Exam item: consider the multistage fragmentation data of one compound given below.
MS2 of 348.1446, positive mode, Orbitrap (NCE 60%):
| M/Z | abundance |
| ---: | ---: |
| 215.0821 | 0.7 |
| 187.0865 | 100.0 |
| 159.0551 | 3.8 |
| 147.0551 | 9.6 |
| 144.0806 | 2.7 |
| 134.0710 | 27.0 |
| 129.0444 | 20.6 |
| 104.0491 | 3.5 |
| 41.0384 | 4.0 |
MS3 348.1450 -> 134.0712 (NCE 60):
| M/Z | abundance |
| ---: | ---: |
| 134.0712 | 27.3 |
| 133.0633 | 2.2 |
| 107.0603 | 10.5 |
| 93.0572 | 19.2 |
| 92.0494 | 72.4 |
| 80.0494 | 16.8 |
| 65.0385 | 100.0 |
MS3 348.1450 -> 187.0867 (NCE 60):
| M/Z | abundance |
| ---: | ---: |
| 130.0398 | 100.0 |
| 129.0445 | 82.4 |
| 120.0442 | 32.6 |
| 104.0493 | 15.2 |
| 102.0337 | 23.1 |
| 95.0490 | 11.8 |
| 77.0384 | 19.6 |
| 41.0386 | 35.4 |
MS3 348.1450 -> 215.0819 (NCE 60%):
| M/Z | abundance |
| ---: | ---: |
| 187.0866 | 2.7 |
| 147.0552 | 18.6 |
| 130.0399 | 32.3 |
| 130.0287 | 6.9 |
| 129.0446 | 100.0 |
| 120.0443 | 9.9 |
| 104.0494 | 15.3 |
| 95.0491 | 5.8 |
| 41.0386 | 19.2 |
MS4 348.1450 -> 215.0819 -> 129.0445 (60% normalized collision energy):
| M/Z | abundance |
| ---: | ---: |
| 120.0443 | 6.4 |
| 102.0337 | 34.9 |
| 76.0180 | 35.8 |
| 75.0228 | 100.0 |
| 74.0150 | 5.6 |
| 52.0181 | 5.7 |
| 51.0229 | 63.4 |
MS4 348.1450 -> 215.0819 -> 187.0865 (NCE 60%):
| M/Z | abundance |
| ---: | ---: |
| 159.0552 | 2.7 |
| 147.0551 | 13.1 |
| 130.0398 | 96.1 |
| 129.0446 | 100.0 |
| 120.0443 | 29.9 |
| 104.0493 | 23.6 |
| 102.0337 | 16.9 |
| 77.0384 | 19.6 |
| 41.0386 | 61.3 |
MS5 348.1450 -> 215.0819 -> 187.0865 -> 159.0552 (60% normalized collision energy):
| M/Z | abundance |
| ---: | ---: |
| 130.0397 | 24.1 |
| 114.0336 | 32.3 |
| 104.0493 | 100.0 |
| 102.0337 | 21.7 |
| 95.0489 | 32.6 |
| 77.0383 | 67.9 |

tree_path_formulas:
C19H18N5O2+ -(C12H10N2O2)-> C7H8N3+
C19H18N5O2+ -(C8H7N3O)-> C11H11N2O+
C19H18N5O2+ -(C7H7N3)-> C12H11N2O2+ -(C4H6O2)-> C8H5N2+
C19H18N5O2+ -(C7H7N3)-> C12H11N2O2+ -(CO)-> C11H11N2O+ -(C2H4)-> C9H7N2O+
- Precursor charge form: [M+H]+
- Assigned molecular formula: C19H17N5O2
- Which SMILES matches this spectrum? CCC(C(=O)Nc1nc2ccccc2[nH]1)n1cnc2ccccc2c1=O
